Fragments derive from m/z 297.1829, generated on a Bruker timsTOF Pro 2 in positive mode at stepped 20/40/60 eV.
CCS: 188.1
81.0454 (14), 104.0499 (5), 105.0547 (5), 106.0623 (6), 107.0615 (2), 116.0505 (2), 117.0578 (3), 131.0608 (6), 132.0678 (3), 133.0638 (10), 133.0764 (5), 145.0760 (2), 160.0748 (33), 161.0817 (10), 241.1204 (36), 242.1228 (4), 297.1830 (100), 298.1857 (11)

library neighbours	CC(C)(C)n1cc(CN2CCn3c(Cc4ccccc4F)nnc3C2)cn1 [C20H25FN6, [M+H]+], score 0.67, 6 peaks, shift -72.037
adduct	[M+H]+
candidate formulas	C13H29FN2S2 (0.0 ppm), C14H29ClO4 (+0.6 ppm), C18H23F3 (+1.5 ppm), C16H20N6 (+2.3 ppm), C15H24F4O (-2.4 ppm); 21 CHNOPSFCl formulas within 10 ppm
formula	C16H20N6
fragments	241.1204 C12H13N6+; 160.0748 C8H8N4+; 133.0764 C8H9N2+; 104.0499 C7H6N+; 81.0454 C4H5N2+
neutral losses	C4H8 (butene) to 241.1204
smiles	CC(C)(C)n1cc(CNc2ccc(-n3ccnn3)cc2)cn1
